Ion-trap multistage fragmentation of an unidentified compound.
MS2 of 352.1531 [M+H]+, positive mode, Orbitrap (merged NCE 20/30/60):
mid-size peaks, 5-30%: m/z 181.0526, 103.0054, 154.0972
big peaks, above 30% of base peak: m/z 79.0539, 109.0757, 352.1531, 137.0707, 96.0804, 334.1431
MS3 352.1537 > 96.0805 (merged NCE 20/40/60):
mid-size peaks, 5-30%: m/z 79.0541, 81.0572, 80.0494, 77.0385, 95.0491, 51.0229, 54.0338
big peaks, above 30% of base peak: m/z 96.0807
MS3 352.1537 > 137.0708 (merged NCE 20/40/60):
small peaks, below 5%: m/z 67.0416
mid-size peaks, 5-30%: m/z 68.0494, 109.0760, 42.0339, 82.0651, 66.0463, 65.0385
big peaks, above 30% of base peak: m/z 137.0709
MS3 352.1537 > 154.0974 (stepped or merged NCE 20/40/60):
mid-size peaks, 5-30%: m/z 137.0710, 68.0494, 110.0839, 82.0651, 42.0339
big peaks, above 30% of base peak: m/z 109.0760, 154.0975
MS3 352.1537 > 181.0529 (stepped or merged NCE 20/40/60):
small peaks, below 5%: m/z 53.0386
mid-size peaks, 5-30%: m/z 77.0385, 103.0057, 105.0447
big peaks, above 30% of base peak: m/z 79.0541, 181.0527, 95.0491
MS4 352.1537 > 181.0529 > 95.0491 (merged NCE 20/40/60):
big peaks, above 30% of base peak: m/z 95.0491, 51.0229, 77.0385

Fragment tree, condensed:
C16H23ClN5O2+ -(C10H13ClN4O2)-> C6H10N+
C16H23ClN5O2+ -(C9H14ClN3O)-> C7H9N2O+
C16H23ClN5O2+ -(C9H11ClN2O)-> C7H12N3O+
C16H23ClN5O2+ -(C7H13N3O2)-> C9H10ClN2+
{"formula": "C16H22ClN5O2", "smiles": "Cc1cc(CC(=O)NC2CC(Cn3cc(Cl)cn3)CC2O)n(C)n1"}
